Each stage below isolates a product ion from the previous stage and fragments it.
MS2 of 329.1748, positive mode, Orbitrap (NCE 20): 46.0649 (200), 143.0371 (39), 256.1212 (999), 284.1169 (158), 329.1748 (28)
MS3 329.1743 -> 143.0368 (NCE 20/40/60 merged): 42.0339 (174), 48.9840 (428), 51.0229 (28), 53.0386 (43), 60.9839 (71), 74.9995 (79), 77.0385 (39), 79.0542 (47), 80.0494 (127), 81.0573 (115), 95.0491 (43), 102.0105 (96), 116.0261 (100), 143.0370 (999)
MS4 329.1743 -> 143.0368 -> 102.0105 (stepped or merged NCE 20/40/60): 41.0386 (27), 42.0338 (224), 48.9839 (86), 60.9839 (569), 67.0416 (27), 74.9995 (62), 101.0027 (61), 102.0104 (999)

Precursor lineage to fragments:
C15H26ClN4O2+ -(C9H18N2O2)-> C6H8ClN2+ -(C2H3N)-> C4H5ClN+
ADDUCT: [M+H]+
FORMULA: C15H25ClN4O2
SMILES: Cc1nn(CC(=O)NC(CC(C)C)C(=O)N(C)C)c(C)c1Cl
